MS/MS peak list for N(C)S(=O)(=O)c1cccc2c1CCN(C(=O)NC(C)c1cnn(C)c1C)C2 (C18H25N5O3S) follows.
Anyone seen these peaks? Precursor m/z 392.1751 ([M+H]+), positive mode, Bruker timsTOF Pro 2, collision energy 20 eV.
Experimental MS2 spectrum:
97.077, 100 C5H9N2+;
123.092, 71 C7H11N2+;
253.065, 20 C11H13N2O3S+;
296.107, 13 C13H18N3O3S+;
392.176, 5 C18H26N5O3S+
